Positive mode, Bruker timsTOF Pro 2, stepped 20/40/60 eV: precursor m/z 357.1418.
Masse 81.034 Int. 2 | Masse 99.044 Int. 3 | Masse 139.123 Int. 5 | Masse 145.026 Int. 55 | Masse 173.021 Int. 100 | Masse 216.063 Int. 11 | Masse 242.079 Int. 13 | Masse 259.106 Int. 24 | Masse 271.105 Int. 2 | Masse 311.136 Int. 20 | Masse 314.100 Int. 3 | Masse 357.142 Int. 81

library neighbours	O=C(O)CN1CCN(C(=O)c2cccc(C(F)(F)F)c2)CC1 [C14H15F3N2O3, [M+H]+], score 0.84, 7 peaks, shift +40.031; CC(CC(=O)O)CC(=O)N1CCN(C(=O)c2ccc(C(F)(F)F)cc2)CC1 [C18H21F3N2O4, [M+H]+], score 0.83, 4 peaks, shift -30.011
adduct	[M+H]+
candidate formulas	C17H19F3N2O3 (-0.7 ppm), C14H26ClFN2O3S (+2.4 ppm), C13H29N2O3PS2 (-3.4 ppm); 80 CHNOPSFCl formulas within 10 ppm
formula	C17H19F3N2O3
precursor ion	C17H20F3N2O3+
smiles	c1cc(C(=O)N2CCN(C(C(=O)O)C3CC3)CC2)cc(C(F)(F)F)c1
